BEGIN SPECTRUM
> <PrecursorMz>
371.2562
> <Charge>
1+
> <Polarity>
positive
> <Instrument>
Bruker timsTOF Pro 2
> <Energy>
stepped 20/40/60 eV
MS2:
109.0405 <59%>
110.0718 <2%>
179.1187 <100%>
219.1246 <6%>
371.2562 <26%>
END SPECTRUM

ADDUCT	[M+H]+
PRECURSOR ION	C20H31N6O+
FRAGMENTS	219.1246 C11H15N4O+, 179.1187 C10H15N2O+, 109.0405 C5H5N2O+
FORMULA	C20H30N6O
SMILES	Cc1c(C(=O)N2CCC(N(C)c3cccnn3)CC2)cnn1CCC(C)C
